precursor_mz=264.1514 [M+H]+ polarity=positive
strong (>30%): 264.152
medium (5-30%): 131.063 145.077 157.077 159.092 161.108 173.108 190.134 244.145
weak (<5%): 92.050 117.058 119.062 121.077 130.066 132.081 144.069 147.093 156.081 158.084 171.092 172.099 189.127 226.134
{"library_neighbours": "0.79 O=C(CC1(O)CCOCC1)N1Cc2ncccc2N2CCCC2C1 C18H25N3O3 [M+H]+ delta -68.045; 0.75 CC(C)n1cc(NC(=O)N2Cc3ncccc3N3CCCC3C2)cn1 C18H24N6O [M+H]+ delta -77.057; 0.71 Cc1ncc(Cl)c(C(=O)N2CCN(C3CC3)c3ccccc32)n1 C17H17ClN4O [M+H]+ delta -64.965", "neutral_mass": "263.1434", "candidate_formulas": "C16H22ClN (+0.2 ppm), C14H18FN3O (+2.8 ppm), C17H17N3 (+7.1 ppm), C9H18F5N3 (+7.7 ppm); 10 CHNOPSFCl formulas within 10 ppm", "formula": "C14H18FN3O", "smiles": "O=C(CCF)N1Cc2ncccc2N2CCCC2C1", "instrument": "Bruker timsTOF Pro 2", "collision_energy": "stepped 20/40/60 eV", "ccs": "152.4"}
